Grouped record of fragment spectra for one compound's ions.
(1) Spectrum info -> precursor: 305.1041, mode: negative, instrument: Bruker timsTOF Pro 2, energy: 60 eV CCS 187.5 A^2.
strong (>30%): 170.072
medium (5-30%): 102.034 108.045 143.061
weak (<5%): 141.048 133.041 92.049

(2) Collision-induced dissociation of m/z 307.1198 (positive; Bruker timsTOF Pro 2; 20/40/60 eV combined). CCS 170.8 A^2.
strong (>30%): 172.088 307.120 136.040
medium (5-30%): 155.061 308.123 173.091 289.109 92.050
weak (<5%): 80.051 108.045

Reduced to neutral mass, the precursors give 306.1114 from 305.1041 as [M-H]-; 306.1125 from 307.1198 as [M+H]+.
1. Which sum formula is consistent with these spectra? C17H14N4O2
2. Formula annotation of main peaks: from the [M-H]- precursor, 170.072 C10H8N3-, 108.045 C6H6NO-, 102.034 C7H4N-
3. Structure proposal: Cc1cc(=O)c(C(=O)Nc2ccc(-c3ccccn3)cn2)c[nH]1
